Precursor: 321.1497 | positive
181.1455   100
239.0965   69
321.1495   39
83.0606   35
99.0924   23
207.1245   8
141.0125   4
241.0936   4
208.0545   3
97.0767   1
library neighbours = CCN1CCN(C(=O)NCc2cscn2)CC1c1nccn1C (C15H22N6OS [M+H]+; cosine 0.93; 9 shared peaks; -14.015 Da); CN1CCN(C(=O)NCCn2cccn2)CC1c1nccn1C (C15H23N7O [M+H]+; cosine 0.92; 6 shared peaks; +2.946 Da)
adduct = [M+H]+
formula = C14H20N6OS
fragments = 239.0965 C10H15N4OS+; 207.1245 C10H15N4O+; 181.1455 C9H17N4+; 99.0924 C5H11N2+; 83.0606 C4H7N2+
smiles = CN1CCN(C(=O)NCc2cscn2)CC1c1nccn1C
name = 4-methyl-3-(1-methyl-1H-imidazol-2-yl)-N-[(1,3-thiazol-4-yl)methyl]piperazine-1-carboxamide
instrument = Bruker timsTOF Pro 2
collision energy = 20 eV
ccs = 171.0
